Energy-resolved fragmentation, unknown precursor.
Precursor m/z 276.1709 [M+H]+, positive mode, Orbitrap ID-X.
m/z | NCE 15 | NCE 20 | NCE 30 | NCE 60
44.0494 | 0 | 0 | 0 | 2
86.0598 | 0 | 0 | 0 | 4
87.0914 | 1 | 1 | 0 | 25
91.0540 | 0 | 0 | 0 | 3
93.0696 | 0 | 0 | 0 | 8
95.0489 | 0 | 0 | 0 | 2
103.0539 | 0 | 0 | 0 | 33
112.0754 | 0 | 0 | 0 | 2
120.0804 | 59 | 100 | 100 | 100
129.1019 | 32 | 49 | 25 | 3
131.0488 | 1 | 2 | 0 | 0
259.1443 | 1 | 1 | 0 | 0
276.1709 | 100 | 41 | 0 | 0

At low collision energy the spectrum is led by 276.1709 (C15H22N3O2+); at high energy, 120.0804 (C8H10N+) takes over.
1. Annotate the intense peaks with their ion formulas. 129.1019 C6H13N2O+, 120.0804 C8H10N+, 103.0539 C8H7+, 87.0914 C4H11N2+
2. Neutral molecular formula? C15H21N3O2
3. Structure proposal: CC(=O)N1CCN(C(=O)C(N)Cc2ccccc2)CC1
